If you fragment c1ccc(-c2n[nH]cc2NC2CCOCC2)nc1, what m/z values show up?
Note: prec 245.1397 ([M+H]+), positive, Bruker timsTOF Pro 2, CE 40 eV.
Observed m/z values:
mz_values <- c(173.0830, 117.0581, 161.0830, 106.0658, 107.0618, 146.0725, 134.0724, 105.0456, 119.0623, 93.0581, 92.0510, 145.0764, 117.0455, 78.0345, 144.0563, 91.0546, 116.0505, 133.0769, 187.0990, 104.0508)
intensity_values <- c(1000, 636, 522, 415, 339, 207, 194, 155, 148, 146, 131, 97, 84, 78, 78, 78, 60, 50, 34, 31)
annotation <- c("C9H9N4+", NA, "C8H9N4+", NA, "C6H7N2+", "C8H8N3+", "C7H8N3+", "C6H5N2+", "C7H7N2+", NA, NA, NA, "C7H5N2+", "C5H4N+", "C8H6N3+", NA, NA, "C8H9N2+", "C10H11N4+", NA)
CCS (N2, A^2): 152.3
